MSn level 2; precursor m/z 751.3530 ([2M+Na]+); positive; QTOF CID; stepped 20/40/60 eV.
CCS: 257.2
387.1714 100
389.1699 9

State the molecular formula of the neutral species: C19H28N2O3S
